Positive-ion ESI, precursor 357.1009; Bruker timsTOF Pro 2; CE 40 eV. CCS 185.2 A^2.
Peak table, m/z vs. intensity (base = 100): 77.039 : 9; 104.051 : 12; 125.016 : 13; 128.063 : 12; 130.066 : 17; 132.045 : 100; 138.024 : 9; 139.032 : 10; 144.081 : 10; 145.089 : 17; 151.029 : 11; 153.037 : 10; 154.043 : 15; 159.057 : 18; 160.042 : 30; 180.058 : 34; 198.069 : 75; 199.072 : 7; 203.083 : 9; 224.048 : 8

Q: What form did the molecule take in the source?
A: [M+H]+
Q: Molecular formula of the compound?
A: C19H17ClN2O3
Q: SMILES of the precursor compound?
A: O=C(Cc1noc2ccccc12)N1CCOC(c2cccc(Cl)c2)C1
